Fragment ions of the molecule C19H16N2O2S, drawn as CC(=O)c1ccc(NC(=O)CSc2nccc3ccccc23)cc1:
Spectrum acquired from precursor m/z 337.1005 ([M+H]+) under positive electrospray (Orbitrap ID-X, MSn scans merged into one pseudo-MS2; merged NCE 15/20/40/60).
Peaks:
dominant [>30%]:
128.0494, 146.0599, 174.0372, 202.0321
intermediate [5-30%]:
129.0572, 172.0215, 173.0294, 337.1003
minor [<5%]:
44.9793, 75.0228, 129.0446, 130.0650
